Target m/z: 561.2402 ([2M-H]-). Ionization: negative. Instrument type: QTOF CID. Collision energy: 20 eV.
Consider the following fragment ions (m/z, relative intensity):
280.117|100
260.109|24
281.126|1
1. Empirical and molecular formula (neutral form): C12H18F3NO3
